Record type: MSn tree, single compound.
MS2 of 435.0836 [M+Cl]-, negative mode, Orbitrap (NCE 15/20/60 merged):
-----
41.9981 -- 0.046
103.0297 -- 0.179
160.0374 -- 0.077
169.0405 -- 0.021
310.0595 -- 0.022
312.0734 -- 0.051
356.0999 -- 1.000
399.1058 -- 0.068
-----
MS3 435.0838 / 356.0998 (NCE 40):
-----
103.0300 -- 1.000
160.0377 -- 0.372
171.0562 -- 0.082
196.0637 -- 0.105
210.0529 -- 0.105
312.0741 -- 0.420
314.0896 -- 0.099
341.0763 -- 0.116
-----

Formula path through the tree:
C20H15ClF3N4O2-, minus CH2ClNO gives C19H13F3N3O-
1. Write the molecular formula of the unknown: C20H15F3N4O2
2. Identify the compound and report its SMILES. CC(=O)C1=C(C)N(c2cccc(C(F)(F)F)c2)C(=O)NC1c1ccc(C#N)nc1
